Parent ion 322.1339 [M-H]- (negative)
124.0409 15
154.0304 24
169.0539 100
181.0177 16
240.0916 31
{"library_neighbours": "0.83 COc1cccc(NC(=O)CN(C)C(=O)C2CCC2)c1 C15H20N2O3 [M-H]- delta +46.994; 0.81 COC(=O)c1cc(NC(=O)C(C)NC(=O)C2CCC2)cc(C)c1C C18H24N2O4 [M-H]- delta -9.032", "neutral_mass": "323.1401", "candidate_formulas": "C12H23FN3O4P (+0.5 ppm), C14H27ClNO3P (-1.6 ppm), C11H19F2N5O4 (+2.1 ppm), C16H22ClN3O2 (+3.5 ppm), C14H18FN5O3 (+5.6 ppm); 35 CHNOPSFCl formulas within 10 ppm", "formula": "C16H22ClN3O2", "fragments": "240.0916 C11H15ClN3O-; 181.0177 C8H6ClN2O-; 169.0539 C8H10ClN2-; 124.0409 C6H6NO2-", "groups": "amide; aniline nitrogen; benzene ring; aryl chloride", "smiles": "CC(NC(=O)C1CCC1)C(=O)Nc1cc(Cl)ccc1N(C)C", "instrument": "Bruker timsTOF Pro 2", "collision_energy": "40 eV", "ccs": "181.6"}
